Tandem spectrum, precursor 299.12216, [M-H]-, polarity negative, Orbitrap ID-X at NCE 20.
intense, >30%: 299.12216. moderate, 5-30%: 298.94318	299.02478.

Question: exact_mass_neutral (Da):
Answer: 300.1296
Question: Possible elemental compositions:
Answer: C17H20N2OS (-0.7 ppm), C16H22ClFO2 (+0.7 ppm), C7H18F2N8OS (+0.7 ppm), C15H22FO3P (+1.3 ppm), C11H23Cl2FN4 (+3.5 ppm); 16 CHNOPSFCl formulas within 5 ppm
Question: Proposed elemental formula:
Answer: C17H20N2OS
